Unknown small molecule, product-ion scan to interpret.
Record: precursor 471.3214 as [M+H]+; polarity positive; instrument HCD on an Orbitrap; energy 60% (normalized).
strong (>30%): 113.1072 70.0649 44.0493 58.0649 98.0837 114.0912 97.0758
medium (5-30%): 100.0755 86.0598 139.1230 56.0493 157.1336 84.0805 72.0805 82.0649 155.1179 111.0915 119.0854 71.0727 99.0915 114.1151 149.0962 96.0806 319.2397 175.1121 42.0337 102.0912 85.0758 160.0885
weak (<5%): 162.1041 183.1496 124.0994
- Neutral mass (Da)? 470.3145
- Which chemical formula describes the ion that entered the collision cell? C28H43N2O4+
- Assign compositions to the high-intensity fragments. 114.0912 C6H12NO+, 113.1072 C6H13N2+, 100.0755 C5H10NO+, 98.0837 C5H10N2+, 97.0758 C5H9N2+, 70.0649 C4H8N+, 58.0649 C3H8N+, 44.0493 C2H6N+
- The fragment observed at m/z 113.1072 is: C6H13N2+
- Proposed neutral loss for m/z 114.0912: C22H31NO3
- Molecular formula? C28H42N2O4
- What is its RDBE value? 9
- Moieties: alcohol; tertiary amine; benzene ring; piperazine
- Tentative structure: Cc1cc(C)c(OCC(O)CN2CCN(CC(O)COc3c(C)cc(C)cc3C)CC2)c(C)c1
- Any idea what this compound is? 1-{4-[2-hydroxy-3-(mesityloxy)propyl]-1-piperazinyl}-3-(mesityloxy)-2-propanol
